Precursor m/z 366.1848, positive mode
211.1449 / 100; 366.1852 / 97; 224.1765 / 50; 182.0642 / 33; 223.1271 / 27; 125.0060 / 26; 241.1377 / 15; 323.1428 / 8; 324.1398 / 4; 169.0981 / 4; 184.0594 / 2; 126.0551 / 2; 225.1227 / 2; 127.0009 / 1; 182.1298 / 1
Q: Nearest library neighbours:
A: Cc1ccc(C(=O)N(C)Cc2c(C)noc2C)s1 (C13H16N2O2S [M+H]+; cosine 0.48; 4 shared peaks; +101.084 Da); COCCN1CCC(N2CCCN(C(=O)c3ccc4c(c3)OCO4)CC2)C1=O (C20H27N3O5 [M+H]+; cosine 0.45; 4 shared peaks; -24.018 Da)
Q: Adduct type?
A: [M+H]+
Q: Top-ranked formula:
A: C18H27N3O3S
Q: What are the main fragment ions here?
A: 324.1398 C15H22N3O3S+; 323.1428 C16H23N2O3S+; 241.1377 C12H21N2OS+; 224.1765 C12H22N3O+; 223.1271 C12H19N2S+; 211.1449 C11H19N2O2+; 182.0642 C9H12NOS+; 125.0060 C6H5OS+
Q: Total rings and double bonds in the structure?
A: 7
Q: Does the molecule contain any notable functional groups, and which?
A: amide, lactam, thiophene
Q: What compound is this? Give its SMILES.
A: Cc1cscc1C(=O)N(C)CCN(C(=O)C1CC(=O)N(C)C1)C(C)C
Q: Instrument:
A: Bruker timsTOF Pro 2
Q: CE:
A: 20 eV
Q: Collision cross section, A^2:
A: 174.8
